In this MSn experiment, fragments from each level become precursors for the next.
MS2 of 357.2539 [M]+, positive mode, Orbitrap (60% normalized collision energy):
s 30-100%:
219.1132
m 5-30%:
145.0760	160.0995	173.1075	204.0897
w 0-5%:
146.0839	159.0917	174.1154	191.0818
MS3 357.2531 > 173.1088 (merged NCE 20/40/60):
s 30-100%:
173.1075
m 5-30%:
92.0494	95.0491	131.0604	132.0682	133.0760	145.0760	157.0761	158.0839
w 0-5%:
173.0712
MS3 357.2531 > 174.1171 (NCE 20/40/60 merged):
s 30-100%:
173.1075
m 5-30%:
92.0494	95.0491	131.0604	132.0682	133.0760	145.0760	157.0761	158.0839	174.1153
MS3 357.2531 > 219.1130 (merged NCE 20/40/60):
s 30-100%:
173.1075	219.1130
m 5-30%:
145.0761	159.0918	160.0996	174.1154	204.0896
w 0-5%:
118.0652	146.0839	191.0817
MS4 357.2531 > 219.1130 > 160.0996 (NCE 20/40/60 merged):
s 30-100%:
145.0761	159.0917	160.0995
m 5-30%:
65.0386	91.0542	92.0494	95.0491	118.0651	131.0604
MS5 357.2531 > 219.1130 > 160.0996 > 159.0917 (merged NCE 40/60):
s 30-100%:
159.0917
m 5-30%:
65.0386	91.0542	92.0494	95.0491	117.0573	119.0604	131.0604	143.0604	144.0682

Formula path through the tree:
C22H33N2O2+ -(C10H18)-> C12H15N2O2+ -(C2H3O2)-> C10H12N2+ -(H)-> C10H11N2+
1. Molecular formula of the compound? C22H33N2O2+
2. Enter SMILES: CCc1n(CC(=O)OC2CC(C)CCC2C(C)C)c2ccccc2[n+]1C
